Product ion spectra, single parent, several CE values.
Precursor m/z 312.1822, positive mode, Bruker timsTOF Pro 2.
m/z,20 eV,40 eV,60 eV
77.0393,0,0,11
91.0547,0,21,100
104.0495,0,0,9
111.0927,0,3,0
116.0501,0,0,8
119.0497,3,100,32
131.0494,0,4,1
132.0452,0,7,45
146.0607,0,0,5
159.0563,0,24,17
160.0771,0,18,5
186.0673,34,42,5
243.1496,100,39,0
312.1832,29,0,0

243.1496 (C15H19N2O+) rules the low-energy spectrum, and 91.0547 (C7H7+) rules the high-energy one.
- Which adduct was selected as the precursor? [M+H]+
- Assigned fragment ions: 243.1496 C15H19N2O+, 186.0673 C10H8N3O+, 160.0771 C10H10NO+, 132.0452 C8H6NO+, 119.0497 C8H7O+, 91.0547 C7H7+, 77.0393 C6H5+
- Empirical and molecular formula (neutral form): C17H21N5O
- Assigned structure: O=C(c1ccccc1Cn1cncn1)N1CCN(C2CC2)CC1
